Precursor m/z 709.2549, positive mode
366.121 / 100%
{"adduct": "[2M+Na]+", "neutral_mass": "343.1321", "formula": "C21H17N3O2", "fragments": "366.121 C21H17N3NaO2+", "instrument": "Bruker timsTOF Pro 2", "collision_energy": "40 eV", "ccs": "259.1"}
